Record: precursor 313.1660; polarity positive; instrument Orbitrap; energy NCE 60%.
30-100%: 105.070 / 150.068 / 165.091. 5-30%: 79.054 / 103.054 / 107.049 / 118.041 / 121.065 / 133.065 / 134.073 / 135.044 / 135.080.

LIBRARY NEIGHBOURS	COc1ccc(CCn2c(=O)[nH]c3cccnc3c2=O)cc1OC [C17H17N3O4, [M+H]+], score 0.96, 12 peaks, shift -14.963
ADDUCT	[M+H]+
FORMULA	C17H20N4O2
FRAGMENTS	165.091 C10H13O2+; 150.068 C9H10O2+; 134.073 C9H10O+; 133.065 C9H9O+; 105.070 C8H9+
GROUPS	methoxy; benzene ring; pyrazole
SMILES	COc1ccc(CCNc2nccn3nc(C)cc23)cc1OC
